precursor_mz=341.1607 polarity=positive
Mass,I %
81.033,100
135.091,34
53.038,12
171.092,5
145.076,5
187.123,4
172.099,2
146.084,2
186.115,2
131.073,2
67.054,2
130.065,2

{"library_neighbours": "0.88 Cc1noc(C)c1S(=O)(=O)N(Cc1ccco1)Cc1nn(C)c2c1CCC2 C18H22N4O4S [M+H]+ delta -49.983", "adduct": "[M+H]+", "candidate_formulas": "C18H20N4O3 (-0.3 ppm), C11H26ClN6O2P (-2.7 ppm), C12H21N8O2P (+2.7 ppm), C15H26F2O4S (+4.2 ppm); 25 CHNOPSFCl formulas within 5 ppm", "formula": "C18H20N4O3", "fragments": "145.076 C9H9N2+; 135.091 C8H11N2+; 81.033 C5H5O+; 53.038 C4H5+", "rdbe": "11", "smiles": "Cc1cc(C(=O)N(Cc2cc(C3CC3)n(C)n2)Cc2ccco2)no1", "instrument": "Orbitrap ID-X", "collision_energy": "NCE 60"}
